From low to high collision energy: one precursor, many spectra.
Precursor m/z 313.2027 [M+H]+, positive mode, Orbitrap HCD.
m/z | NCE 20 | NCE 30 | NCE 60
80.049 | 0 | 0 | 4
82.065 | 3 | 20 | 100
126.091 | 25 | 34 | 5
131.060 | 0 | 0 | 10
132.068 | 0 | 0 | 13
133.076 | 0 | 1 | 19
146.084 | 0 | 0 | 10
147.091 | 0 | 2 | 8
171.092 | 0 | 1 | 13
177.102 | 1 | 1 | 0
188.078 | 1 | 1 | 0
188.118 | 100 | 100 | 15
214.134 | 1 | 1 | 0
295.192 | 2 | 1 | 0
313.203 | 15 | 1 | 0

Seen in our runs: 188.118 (C11H14N3+) tops the low-energy scan, 82.065 (C5H8N+) tops the high-energy scan.
FORMULA	C18H24N4O
SMILES	C(CC(=O)Nc1ccccc1-n1nc(C)cc1C)C1CCNC1
